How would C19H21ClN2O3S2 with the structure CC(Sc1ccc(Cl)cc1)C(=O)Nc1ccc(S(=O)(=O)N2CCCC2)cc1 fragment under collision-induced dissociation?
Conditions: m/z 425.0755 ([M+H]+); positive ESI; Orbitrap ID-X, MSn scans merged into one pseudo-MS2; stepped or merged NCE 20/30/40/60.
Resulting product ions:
strong (>30%): 58.9949 [C2H3S+] 70.0649 [C4H8N+] 91.0539 117.0570 [C8H7N+] 262.0455 [C14H13ClNS+] 354.0032 425.0775
medium (5-30%): 108.0441 118.0648 [C8H8N+] 146.0598 [C9H8NO+] 203.0495 290.0407 [C15H13ClNOS+]
